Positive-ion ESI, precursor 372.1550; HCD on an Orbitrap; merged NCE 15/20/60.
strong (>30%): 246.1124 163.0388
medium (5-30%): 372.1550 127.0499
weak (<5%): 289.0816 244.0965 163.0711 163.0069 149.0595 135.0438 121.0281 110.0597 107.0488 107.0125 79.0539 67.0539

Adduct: [M+H]+
Neutral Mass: 371.1481
Candidate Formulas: C19H21N3O5 (-1.1 ppm), C15H17F4N7 (-1.2 ppm), C10H23F2N9S2 (-2.3 ppm), C14H30ClN3O2S2 (+2.5 ppm), C20H17N7O (-4.7 ppm); 38 CHNOPSFCl formulas within 5 ppm
Formula: C19H21N3O5
Fragments: 246.1124 C14H16NO3+, 163.0388 C9H7O3+, 127.0499 C5H7N2O2+
Groups: amide; methoxy; benzene ring; piperidine; pyrimidine
Smiles: COc1cnc(OC2CCN(C(=O)c3cccc4c3OCCO4)CC2)nc1
